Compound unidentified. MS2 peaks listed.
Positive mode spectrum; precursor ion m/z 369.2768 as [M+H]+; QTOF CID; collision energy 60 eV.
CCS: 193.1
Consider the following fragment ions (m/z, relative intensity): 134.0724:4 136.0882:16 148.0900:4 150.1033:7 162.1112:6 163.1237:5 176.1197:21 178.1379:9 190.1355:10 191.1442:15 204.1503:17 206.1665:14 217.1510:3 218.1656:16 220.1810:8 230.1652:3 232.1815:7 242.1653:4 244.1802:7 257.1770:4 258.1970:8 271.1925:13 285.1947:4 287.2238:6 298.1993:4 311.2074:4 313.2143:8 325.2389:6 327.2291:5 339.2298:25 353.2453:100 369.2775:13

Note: [M+H]+ assumed; M = 369.2768 - 1.0073 = 368.2695 Da.
At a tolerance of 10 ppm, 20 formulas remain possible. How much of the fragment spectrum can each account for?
C21H32N6 +1.8 ppm, 92%
C25H36O2 -5.4 ppm, 82%
C20H36N2O4 +5.5 ppm, 91%
Coverage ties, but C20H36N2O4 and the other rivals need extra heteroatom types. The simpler C21H32N6 is right (+1.8 ppm; RDBE 9).
Observed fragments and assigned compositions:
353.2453 C20H29N6+, loss of CH4
339.2298 C19H27N6+, loss of C2H6
313.2143 C17H25N6+, loss of butene (C4H8)
218.1656 C13H20N3+, loss of C8H13N3
206.1665 C12H20N3+, loss of C9H13N3
204.1503 C12H18N3+, loss of C9H15N3
190.1355 C11H16N3+, loss of C10H17N3
176.1197 C10H14N3+, loss of C11H19N3
136.0882 C7H10N3+, loss of C14H23N3
Fragment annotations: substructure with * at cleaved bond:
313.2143 *c1cc(N2CCC(c3nncn3C3CC3)CC2)nc(C(C)C)n1
190.1355 *N(*)c1cc(C(C)(C)C)nc(C(C)C)n1
176.1197 *CCC(CC*)c1nncn1C1CC1
What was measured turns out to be C1CC1n1cnnc1C1CCN(c2cc(C(C)(C)C)nc(C(C)C)n2)CC1, i.e. C21H32N6.
